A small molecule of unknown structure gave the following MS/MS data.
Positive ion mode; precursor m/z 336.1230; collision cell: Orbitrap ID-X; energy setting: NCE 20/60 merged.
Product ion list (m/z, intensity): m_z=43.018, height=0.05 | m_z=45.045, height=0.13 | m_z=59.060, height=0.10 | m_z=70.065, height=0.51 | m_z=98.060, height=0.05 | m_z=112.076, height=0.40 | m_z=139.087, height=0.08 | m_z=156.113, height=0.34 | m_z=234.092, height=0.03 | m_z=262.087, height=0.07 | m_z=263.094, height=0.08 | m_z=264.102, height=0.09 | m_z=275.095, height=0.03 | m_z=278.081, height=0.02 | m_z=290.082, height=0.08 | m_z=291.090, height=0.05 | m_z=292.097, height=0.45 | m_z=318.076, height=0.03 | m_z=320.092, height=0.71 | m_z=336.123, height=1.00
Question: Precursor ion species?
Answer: [M]+
Question: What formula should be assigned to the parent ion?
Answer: C20H18NO4+
Question: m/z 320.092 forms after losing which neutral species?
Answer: CH4
Question: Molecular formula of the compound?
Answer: C20H18NO4+
Question: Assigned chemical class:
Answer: Alkaloids and derivatives / Protoberberine alkaloids and derivatives
Question: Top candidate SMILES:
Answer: COc1cc2c(cc1OC)-c1cc3ccc4c(c3c[n+]1CC2)OCO4
Question: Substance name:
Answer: Epiberberine
